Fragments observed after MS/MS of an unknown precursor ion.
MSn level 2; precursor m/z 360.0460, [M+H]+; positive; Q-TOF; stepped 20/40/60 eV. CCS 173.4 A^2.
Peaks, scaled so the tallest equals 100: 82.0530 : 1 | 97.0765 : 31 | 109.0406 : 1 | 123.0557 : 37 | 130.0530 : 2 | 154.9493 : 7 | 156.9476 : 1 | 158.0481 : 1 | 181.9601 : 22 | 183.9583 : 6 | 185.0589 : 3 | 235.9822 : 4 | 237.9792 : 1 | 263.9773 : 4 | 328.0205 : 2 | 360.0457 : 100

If [M+H]+ is correct, the neutral compound is 360.0460 - 1.0073 = 359.0387 Da.
Elemental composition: C15H14BrN5O, +1.5 ppm, RDBE 11.
Major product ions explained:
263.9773 C10H7BrN3O+, loss of C5H8N2
235.9822 C9H7BrN3+, loss of C6H8N2O
154.9493 C6H4Br+, loss of C9H11N5O
123.0557 C6H7N2O+, loss of C9H8BrN3
97.0765 C5H9N2+, loss of C10H6BrN3O
These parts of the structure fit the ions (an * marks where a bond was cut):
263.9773 *C(=O)Nc1cnn(-c2ccccc2Br)c1
235.9822 *Nc1cnn(-c2ccccc2Br)c1
154.9493 *c1ccccc1Br
123.0557 *C(=O)c1cc(C)nn1C
Assigned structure Cc1cc(C(=O)Nc2cnn(-c3ccccc3Br)c2)n(C)n1; molecular formula C15H14BrN5O.
